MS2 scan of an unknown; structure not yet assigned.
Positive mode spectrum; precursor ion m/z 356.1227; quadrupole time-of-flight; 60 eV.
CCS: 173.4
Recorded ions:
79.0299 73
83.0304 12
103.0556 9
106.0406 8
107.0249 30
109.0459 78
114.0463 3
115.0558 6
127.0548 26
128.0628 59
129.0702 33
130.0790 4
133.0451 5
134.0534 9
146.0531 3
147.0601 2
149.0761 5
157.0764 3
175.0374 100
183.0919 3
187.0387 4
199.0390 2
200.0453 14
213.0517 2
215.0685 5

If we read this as [M+H]+, the neutral should be 356.1227 - 1.0073 = 355.1154 Da.
10 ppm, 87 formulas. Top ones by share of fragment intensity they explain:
C11H14FN9O4 +0.4 ppm, 100%
C17H20F2NO3P +1.5 ppm, 100%
C16H16F3N3O3 +2.9 ppm, 100%
C12H15F2N9S +4.2 ppm, 100%
Fragment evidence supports C16H16F3N3O3 and C11H14FN9O4 equally; accepted formula C16H16F3N3O3 at +2.9 ppm with RDBE 9.
Can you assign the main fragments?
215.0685 C11H10F3O+, loss of C5H7N3O2
187.0387 C11H7O3+, loss of C5H10F3N3
175.0374 C8H6F3O+, loss of C8H11N3O2
129.0702 C10H9+, loss of C6H8F3N3O3
Confirmed: O=C(NCC(CO)Cc1cccc(OC(F)(F)F)c1)c1cnccn1 (C16H16F3N3O3).
